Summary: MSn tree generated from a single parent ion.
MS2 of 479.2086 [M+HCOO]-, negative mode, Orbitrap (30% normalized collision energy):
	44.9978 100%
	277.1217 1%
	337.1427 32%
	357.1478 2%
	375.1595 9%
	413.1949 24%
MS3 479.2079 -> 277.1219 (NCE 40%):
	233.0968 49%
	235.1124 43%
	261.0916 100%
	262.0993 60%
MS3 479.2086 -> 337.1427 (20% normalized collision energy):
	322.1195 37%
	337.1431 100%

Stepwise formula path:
C25H32FO8- -(C4H11FO4)-> C21H21O4-
Formula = C24H31FO6
Smiles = O1C2CC3C4CCC5=CC(=O)C=CC5(C)C4(F)C(O)CC3(C)C2(C(=O)CO)OC1(C)C
Name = Triamcinolone acetonide
